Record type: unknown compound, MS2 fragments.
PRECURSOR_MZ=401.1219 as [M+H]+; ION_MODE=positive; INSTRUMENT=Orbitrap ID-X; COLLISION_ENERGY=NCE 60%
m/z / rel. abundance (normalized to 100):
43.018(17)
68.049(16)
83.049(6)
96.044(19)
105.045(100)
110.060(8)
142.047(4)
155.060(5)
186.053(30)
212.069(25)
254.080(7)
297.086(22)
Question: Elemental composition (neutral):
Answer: C20H15F3N4O2
Question: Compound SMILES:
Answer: CC(=O)C1=C(C)N(c2cccc(C(F)(F)F)c2)C(=O)NC1c1ccc(C#N)nc1
